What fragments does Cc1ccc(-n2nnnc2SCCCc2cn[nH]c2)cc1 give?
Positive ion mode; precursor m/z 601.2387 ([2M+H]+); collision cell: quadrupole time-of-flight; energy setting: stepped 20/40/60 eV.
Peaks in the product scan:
81.045:4 95.061:4 109.076:4 113.017:17 114.037:8 141.048:100 165.048:7 301.124:91
